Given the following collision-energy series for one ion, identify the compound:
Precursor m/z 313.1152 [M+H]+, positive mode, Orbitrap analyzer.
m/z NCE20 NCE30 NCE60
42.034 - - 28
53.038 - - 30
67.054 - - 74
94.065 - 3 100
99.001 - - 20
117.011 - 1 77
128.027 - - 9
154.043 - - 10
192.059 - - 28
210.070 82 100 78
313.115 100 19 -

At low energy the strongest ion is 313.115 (C13H21N4OS2+), but at high energy 94.065 (C6H8N+) outgrows it.
formula: C13H20N4OS2
smiles: Cc1nnc(N2CCCC(C(=O)N3CCSCC3)C2)s1
name: 4-[1-(5-methyl-1,3,4-thiadiazol-2-yl)piperidine-3-carbonyl]thiomorpholine
